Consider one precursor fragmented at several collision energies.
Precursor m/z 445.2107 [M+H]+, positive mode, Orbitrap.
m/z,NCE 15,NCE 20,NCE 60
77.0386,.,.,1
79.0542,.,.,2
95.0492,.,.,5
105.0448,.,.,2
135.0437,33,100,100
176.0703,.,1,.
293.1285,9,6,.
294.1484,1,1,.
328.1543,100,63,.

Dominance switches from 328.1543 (C19H22NO4+) to 135.0437 (C8H7O2+) across the collision energy range.
Fragments	328.1543 C19H22NO4+, 135.0437 C8H7O2+
Formula	C27H28N2O4
Smiles	CCOc1ccc(C(CNC(=O)c2ccccc2OC)c2c[nH]c3ccccc23)cc1OC
